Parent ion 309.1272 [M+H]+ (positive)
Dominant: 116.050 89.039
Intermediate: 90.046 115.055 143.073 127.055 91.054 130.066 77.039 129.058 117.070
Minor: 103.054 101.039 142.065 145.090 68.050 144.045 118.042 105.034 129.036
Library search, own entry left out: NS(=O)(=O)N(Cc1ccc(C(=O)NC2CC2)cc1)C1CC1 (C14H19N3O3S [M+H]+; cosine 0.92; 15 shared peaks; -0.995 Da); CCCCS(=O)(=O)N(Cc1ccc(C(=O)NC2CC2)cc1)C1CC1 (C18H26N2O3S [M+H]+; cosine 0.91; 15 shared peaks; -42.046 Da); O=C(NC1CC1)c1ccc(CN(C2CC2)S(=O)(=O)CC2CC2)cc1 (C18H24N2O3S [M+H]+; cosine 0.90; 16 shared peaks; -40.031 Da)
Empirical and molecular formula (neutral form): C15H20N2O3S
Elucidated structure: CS(=O)(=O)N(Cc1ccc(C(=O)NC2CC2)cc1)C1CC1
Instrument: Bruker timsTOF Pro 2
CE: 60 eV
CCS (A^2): 178.0
